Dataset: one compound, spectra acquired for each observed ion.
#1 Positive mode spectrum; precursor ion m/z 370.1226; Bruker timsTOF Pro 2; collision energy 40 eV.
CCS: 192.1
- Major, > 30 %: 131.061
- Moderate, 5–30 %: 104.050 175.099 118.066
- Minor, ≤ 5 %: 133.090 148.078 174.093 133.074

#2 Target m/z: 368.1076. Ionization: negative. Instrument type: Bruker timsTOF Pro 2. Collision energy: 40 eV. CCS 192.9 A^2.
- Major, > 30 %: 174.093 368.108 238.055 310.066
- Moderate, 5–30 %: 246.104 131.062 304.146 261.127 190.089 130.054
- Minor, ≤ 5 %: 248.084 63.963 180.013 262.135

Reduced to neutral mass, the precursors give 369.1153 from 370.1226 as [M+H]+; 369.1149 from 368.1076 as [M-H]-.
Neutral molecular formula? C19H19N3O3S. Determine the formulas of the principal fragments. from the [M-H]- precursor, 310.066 C16H12N3O2S-, 238.055 C11H12NO3S-, 174.093 C11H12NO-, 131.062 C8H7N2-, 130.054 C8H6N2-. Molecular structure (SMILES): CC(=O)N1c2ccc(S(=O)(=O)Nc3ccc4[nH]ccc4c3)cc2CC1C.
